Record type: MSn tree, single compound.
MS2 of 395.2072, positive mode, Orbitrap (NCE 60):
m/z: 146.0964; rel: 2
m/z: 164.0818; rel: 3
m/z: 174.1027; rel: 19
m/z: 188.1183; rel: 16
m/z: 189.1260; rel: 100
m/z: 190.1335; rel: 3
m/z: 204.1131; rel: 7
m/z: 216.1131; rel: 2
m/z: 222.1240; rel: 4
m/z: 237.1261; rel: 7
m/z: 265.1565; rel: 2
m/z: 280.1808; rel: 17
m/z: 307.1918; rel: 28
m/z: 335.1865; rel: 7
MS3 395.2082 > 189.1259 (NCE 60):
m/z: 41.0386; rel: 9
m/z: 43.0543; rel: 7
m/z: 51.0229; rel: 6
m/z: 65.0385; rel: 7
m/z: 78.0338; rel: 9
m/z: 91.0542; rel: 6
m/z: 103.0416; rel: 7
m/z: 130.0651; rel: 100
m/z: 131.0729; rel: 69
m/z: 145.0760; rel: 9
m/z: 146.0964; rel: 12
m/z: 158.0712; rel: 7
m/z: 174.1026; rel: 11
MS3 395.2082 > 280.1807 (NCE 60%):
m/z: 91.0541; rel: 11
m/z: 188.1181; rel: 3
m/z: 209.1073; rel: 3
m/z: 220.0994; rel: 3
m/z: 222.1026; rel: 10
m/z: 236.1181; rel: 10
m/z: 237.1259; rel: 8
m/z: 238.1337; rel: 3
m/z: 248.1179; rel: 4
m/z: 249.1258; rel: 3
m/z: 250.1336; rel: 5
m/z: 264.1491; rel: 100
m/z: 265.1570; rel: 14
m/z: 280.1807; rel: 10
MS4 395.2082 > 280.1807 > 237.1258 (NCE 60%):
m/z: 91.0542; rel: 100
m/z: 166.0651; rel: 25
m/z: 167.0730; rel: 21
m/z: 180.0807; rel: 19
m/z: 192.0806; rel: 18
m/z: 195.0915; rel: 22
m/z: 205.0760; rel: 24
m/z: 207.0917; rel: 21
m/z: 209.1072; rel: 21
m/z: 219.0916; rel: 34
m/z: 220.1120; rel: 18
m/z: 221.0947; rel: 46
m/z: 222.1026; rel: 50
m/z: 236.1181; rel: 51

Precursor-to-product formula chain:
C22H27N4O3+ -(C11H12NO3)-> C11H15N3+
Adduct	[M+H]+
Formula	C22H26N4O3
Smiles	COC(=O)C(Cc1ccccc1)NC(=O)c1cc(C(C)C)nc2c1c(C)nn2C
Name	EiM08-20278
